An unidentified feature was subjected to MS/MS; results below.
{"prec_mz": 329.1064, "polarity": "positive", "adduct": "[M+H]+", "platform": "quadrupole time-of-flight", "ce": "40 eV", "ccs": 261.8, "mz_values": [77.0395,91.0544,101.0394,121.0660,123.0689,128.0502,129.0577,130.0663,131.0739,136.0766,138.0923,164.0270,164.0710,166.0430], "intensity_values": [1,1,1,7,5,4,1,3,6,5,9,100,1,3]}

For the [M+H]+ case the neutral comes to 329.1064 - 1.0073 = 328.0991 Da.
Elemental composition C18H17ClN2O2 (+3.9 ppm, RDBE 11), picked from 68 formulas within 10 ppm.
What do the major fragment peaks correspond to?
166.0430 C9H9ClN+, loss of C9H9NO2
164.0270 C9H7ClN+, loss of C9H11NO2
138.0923 C8H12NO+, loss of C10H6ClNO
136.0766 C8H10NO+, loss of C10H8ClNO
131.0739 C9H9N+, loss of C9H9ClNO2
128.0502 C9H6N+, loss of C9H12ClNO2
121.0660 C8H9O+, loss of C10H9ClN2O
What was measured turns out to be Cc1ccc(NC(=O)Cc2c[nH]c3cc(Cl)ccc23)c(C)c1O, i.e. C18H17ClN2O2.
